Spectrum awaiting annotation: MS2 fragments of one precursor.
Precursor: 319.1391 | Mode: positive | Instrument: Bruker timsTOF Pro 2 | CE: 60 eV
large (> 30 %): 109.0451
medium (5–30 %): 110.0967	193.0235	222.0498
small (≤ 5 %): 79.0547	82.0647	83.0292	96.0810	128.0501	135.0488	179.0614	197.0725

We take [M+H]+, so the intact neutral weighs 319.1391 - 1.0073 = 318.1318 Da.
There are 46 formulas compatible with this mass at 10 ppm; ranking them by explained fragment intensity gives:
C16H19FN4S +1.2 ppm, 90%
C14H21F2N2O2P +3.0 ppm, 89%
C15H21ClF2N2O +2.4 ppm, 88%
C18H17F3N2 -8.0 ppm, 81%
Tied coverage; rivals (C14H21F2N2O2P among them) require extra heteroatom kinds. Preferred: C16H19FN4S, +1.2 ppm, RDBE 9.
Product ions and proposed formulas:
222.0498 C10H9FN3S+, loss of C6H11N
193.0235 C9H6FN2S+, loss of C7H14N2
110.0967 C7H12N+, loss of C9H8FN3S
109.0451 C7H6F+, loss of C9H14N4S; fluorobenzyl
96.0810 C6H10N+, loss of C10H10FN3S
82.0647 C5H8N+, loss of C11H12FN3S
79.0547 C6H7+, loss of C10H13FN4S
Matched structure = 2-{5-[(4-fluorophenyl)methyl]-1,3,4-thiadiazol-2-yl}-2,7-diazaspiro[4.4]nonane, C16H19FN4S, Fc1ccc(Cc2nnc(N3CCC4(CCNC4)C3)s2)cc1
